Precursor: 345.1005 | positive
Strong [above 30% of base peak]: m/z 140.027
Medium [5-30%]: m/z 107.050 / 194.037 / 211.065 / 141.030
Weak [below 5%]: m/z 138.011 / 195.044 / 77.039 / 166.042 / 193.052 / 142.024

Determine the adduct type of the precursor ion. [M+H]+. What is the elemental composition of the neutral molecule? C18H17ClN2O3. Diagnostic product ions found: 77.039 = phenyl. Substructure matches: amide; lactam; phenol; benzene ring; aryl chloride. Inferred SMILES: O=C(Cc1cccc(O)c1)NC1CCN(c2ccccc2Cl)C1=O. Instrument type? Bruker timsTOF Pro 2. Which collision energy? 40 eV. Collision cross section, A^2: 179.7.
